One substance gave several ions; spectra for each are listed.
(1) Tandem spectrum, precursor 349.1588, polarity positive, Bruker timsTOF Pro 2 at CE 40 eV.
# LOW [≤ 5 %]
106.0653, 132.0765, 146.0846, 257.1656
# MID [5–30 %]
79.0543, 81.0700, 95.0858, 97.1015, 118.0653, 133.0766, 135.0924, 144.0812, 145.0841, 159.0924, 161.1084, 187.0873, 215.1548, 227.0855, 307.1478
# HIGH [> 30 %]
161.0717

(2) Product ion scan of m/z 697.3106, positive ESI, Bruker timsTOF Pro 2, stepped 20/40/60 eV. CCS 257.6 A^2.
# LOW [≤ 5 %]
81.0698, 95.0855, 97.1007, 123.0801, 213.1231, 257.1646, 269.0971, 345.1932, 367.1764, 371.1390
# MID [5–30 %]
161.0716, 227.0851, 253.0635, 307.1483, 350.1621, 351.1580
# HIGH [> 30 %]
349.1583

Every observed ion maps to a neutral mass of 348.1515 from 349.1588 as [M+H]+, 348.1517 from 697.3106 as [2M+H]+.
Formula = C18H24N2O3S
Fragments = from the [2M+H]+ precursor, 349.1583 C18H25N2O3S+; 253.0635 C11H13N2O3S+; 227.0851 C10H15N2O2S+; 161.0716 C9H9N2O+
Smiles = Cc1ccc(NC(=O)CC2=CCCCC2)cc1N1CCCS1(=O)=O
